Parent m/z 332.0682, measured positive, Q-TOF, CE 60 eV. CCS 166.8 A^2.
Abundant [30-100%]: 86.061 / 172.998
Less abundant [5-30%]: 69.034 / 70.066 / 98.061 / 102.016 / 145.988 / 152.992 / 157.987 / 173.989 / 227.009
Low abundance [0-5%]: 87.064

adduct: [M+H]+
candidate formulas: C14H16F2NO2PS (+0.5 ppm), C13H12F3N3O2S (+2.1 ppm), C10H14ClN7O2S (-2.7 ppm), C12H10N7O3P (+8.0 ppm), C11H20F2NO2PS2 (-9.6 ppm); 81 CHNOPSFCl formulas within 10 ppm
formula: C13H12F3N3O2S
rdbe: 8
smiles: n1oc(CCN2CCCC2=O)nc1-c1cscc1C(F)(F)F
name: 1-(2-{3-[4-(trifluoromethyl)thiophen-3-yl]-1,2,4-oxadiazol-5-yl}ethyl)pyrrolidin-2-one
